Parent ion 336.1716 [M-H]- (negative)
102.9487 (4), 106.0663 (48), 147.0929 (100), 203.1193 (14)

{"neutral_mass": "337.1790", "formula": "C20H23N3O2", "precursor_ion": "C20H22N3O2-", "fragments": "203.1193 C12H15N2O-, 147.0929 C9H11N2-, 106.0663 C7H8N-", "smiles": "CCC(=O)N1CCCc2ccc(NC(=O)Nc3cccc(C)c3)cc21", "instrument": "Orbitrap ID-X", "collision_energy": "60% (normalized)"}
